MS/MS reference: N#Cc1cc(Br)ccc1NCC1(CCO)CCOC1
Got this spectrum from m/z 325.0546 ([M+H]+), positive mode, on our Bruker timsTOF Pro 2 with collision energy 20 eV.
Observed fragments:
big peaks [30-100%]: 81.070; 93.071; 111.081; 208.972; 228.126; 307.044; 325.055
mid-size peaks [5-30%]: 99.081; 196.971
